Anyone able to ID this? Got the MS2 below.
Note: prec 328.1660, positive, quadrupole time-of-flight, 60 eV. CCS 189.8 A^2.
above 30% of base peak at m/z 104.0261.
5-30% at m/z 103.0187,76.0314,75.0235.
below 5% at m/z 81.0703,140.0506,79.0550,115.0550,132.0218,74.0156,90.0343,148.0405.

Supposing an [M+H]+ ion, M works out to 328.1660 - 1.0073 = 327.1587 Da.
Q: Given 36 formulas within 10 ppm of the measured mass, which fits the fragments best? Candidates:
C18H21N3O3 +1.3 ppm, 100%
C15H22FN3O4 -2.2 ppm, 100%
C11H18FN9O2 +6.0 ppm, 100%
Tied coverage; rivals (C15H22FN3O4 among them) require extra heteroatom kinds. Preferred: C18H21N3O3, +1.3 ppm, RDBE 10.
My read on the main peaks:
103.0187 C7H3O+, loss of C11H19N3O2
81.0703 C6H9+, loss of C12H13N3O3
79.0550 C6H7+, loss of C12H15N3O3
76.0314 C6H4+, loss of C12H18N3O3
75.0235 C6H3+, loss of C12H19N3O3
Identified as O=C(NCC1(CO)CCC1)c1ccc(-c2nc(C3CC3)no2)cc1 (molecular formula C18H21N3O3).
